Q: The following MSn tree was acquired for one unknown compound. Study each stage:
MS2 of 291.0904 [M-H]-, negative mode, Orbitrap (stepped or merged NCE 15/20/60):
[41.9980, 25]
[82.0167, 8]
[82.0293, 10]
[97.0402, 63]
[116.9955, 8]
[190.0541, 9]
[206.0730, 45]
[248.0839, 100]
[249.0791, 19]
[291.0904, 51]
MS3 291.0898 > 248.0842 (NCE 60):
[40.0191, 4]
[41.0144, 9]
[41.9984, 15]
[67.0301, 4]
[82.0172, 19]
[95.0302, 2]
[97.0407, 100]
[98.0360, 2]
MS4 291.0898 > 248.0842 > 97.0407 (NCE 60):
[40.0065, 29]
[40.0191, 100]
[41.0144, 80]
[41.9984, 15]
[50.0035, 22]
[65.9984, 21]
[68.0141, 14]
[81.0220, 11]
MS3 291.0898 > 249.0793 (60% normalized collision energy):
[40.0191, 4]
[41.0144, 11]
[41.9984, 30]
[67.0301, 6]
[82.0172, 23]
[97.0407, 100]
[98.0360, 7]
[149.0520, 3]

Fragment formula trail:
C13H12FN4O3- -(CHNO)-> C12H11FN3O2- -(C8H6FNO)-> C4H5N2O-
C13H12FN4O3- -(C2H2O)-> C11H10FN4O2-
{"formula": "C13H13FN4O3", "smiles": "Cc1cc(NC(=O)CNc2ccc(F)c(C(N)=O)c2)no1"}
